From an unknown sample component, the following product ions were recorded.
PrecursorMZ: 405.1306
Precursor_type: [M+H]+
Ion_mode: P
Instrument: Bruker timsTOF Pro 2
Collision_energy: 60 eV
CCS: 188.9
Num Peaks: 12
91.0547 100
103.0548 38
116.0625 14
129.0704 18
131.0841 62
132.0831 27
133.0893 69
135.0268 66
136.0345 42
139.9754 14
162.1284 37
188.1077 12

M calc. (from [M+H]+): 405.1306 - 1.0073 = 404.1233 Da
Formula: C20H24N2O3S2, +1.2 ppm, RDBE 10 (one of 184 candidates at 10 ppm).
Given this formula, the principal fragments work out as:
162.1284 C11H16N+, loss of C9H9NO3S2
136.0345 C8H8S+, loss of C12H17N2O3S
135.0268 C8H7S+, loss of C12H18N2O3S
133.0893 C9H11N+, loss of C11H14NO3S2
131.0841 C10H11+, loss of C10H14N2O3S2
129.0704 C10H9+, loss of C10H16N2O3S2
116.0625 C9H8+, loss of C11H17N2O3S2
103.0548 C8H7+, loss of C12H18N2O3S2
91.0547 C7H7+, loss of C13H18N2O3S2
In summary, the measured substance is CC1CC(NC(=O)N(C)CC2(c3ccccc3)CC2)c2ccsc2S1(=O)=O, of composition C20H24N2O3S2.
